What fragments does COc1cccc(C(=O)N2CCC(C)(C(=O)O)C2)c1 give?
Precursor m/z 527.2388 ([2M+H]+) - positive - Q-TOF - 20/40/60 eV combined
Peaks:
m/z (Th):
264.124 218.120 135.046 107.050 92.027
Int.:
100 6 36 2 5
annotation:
[C14H18NO4+] [C13H16NO2+] [C8H7O2+] [C7H7O+] [C6H4O+]
CCS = 225.3
